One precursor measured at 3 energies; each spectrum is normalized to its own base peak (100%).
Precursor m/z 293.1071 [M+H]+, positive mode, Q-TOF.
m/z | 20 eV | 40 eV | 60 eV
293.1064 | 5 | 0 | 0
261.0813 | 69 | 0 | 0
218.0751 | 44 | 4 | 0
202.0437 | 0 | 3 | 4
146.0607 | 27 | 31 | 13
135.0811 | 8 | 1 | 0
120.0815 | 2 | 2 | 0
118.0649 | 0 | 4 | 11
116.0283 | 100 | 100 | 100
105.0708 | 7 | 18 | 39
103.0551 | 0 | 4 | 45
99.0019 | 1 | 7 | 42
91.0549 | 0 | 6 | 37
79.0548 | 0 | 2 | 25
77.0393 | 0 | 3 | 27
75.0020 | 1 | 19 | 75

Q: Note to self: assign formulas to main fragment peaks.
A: 261.0813 C12H13N4OS+, 146.0607 C9H8NO+, 118.0649 C8H8N+, 116.0283 C3H6N3S+, 105.0708 C8H9+, 103.0551 C8H7+, 99.0019 C3H3N2S+, 91.0549 C7H7+
Q: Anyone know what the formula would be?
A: C13H16N4O2S
Q: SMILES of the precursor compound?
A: COCc1cccc(CNC(=O)Nc2nnc(C)s2)c1
Q: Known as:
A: 1-{[3-(methoxymethyl)phenyl]methyl}-3-(5-methyl-1,3,4-thiadiazol-2-yl)urea
